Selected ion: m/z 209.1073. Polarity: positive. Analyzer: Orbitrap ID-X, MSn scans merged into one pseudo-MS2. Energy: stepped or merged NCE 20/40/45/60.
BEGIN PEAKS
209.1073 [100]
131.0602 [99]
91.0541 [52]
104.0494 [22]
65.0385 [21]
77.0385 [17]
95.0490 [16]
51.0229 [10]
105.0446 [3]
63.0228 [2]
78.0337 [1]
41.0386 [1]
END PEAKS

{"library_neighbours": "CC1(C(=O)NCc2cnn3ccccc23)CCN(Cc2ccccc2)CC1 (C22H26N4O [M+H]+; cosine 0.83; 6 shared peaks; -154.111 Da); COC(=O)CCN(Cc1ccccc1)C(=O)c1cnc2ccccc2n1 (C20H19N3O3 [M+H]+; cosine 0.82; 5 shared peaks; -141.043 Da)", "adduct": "[M+H]+", "formula": "C14H12N2", "fragments": "131.0602 C8H7N2+; 91.0541 C7H7+; 77.0385 C6H5+", "class": "Organoheterocyclic compounds / Benzimidazoles", "np_class": "Alkaloids / Anthranilic acid alkaloids / Phenazine alkaloids", "smiles": "C(c1ccccc1)c1nc2ccccc2[nH]1", "name": "Bendazol", "reported_from": "Illicium verum"}
